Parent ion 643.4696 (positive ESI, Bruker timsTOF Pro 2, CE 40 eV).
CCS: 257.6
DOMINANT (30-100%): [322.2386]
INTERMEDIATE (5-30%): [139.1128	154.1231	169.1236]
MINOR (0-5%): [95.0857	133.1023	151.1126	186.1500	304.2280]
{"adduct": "[2M+H]+", "formula": "C19H31NO3", "precursor_ion": "C38H63N2O6+", "fragments": "322.2386 C19H32NO3+; 169.1236 C10H17O2+; 154.1231 C9H16NO+; 151.1126 C10H15O+; 139.1128 C9H15O+", "rdbe": "5", "smiles": "O=C(CC1CC2CCC1C2)NC(C1CC1)C1(CO)CCOCC1", "name": "2-{bicyclo[2.2.1]heptan-2-yl}-N-{cyclopropyl[4-(hydroxymethyl)oxan-4-yl]methyl}acetamide"}
